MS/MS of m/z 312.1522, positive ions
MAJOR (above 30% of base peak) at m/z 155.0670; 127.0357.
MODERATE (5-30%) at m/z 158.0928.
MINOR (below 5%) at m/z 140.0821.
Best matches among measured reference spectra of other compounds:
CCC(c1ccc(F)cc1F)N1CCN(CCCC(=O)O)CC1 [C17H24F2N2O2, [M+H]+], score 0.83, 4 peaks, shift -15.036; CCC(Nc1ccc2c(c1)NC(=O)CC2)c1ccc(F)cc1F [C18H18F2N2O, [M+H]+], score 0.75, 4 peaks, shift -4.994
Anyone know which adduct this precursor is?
[M+H]+
Which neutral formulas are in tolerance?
C15H19F2N3O2 (+1.3 ppm), C18H21N3S (-2.2 ppm), C12H20F3N3O3 (-2.4 ppm), C9H22ClN7O3 (-7.5 ppm); 27 CHNOPSFCl formulas within 10 ppm
Which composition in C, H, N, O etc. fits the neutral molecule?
C15H19F2N3O2
Calc. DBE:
7
Putative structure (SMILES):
CCC(NCc1noc(CCOC)n1)c1ccc(F)cc1F
Name:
[1-(2,4-difluorophenyl)propyl]({[5-(2-methoxyethyl)-1,2,4-oxadiazol-3-yl]methyl})amine
Instrument:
Bruker timsTOF Pro 2
Collision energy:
20 eV
Collision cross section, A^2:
172.1
